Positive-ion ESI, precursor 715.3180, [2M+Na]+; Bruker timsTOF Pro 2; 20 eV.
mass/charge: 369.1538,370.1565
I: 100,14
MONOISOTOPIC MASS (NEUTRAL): 346.1641. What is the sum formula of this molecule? C17H22N4O4.
